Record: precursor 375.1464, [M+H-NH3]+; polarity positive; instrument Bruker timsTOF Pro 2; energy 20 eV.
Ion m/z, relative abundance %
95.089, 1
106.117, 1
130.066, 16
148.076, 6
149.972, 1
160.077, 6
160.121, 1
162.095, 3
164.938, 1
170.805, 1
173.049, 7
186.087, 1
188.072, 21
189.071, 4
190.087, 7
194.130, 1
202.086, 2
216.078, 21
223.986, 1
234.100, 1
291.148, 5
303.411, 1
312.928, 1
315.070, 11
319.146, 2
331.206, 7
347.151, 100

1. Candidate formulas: C17H30Cl2F3NO (0.0 ppm), C21H21N5O3 (+3.2 ppm), C11H31ClN7O2PS (-7.5 ppm), C11H22ClF4N9 (+8.7 ppm), C13H20F3N9O2 (-9.0 ppm); 99 CHNOPSFCl formulas within 10 ppm
2. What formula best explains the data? C21H21N5O3
3. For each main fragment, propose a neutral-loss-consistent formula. 347.151 C20H19N4O2+; 216.078 C11H10N3O2+; 190.087 C11H12NO2+; 188.072 C11H10NO2+; 130.066 C9H8N+
4. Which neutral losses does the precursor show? CO (carbon monoxide) to 347.151
5. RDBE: 14
6. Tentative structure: n1nn(-c2ccc(OC)cc2)c(C)c1C(=O)N1Cc2ccccc2CC1C(N)=O
